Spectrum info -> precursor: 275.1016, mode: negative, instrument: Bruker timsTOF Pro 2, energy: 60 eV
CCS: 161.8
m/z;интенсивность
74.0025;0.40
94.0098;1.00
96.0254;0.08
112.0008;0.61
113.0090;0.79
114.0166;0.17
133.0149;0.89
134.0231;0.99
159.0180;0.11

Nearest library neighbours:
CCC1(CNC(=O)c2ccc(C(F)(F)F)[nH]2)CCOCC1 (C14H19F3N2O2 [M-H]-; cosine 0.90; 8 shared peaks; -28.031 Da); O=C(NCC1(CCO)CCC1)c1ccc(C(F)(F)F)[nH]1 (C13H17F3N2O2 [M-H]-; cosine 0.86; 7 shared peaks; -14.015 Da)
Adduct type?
[M-H]-
Monoisotopic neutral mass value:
276.1086
Neutral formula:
C12H15F3N2O2
Write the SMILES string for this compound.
O=C(NCCC1CCOC1)c1ccc(C(F)(F)F)[nH]1
